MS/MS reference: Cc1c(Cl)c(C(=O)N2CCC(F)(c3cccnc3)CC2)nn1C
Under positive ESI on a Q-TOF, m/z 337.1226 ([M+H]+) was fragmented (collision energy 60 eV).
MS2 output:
87.9954 = 6; 115.0552 = 2 = C6H8FO+; 117.0580 = 5; 132.0817 = 11 = C6H11FNO+; 142.0663 = 2; 143.0738 = 6; 144.0816 = 4; 157.0173 = 100 = C6H6ClN2O+
